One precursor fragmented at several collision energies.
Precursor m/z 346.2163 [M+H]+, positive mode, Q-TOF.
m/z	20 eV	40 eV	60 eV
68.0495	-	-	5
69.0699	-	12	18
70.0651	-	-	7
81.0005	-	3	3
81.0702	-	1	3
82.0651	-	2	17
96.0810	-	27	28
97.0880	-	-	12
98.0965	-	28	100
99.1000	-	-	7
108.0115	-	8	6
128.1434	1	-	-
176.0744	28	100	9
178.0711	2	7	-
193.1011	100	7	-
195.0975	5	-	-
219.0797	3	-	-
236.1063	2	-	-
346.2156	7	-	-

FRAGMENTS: 176.0744 C7H14NO2S+; 98.0965 C6H12N+; 96.0810 C6H10N+; 82.0651 C5H8N+; 69.0699 C5H9+
FORMULA: C16H31N3O3S
SMILES: CC1CN(S(C)(=O)=O)CCC1NC(=O)NC1CCCCCCC1
NAME: 1-cyclooctyl-3-(1-methanesulfonyl-3-methylpiperidin-4-yl)urea
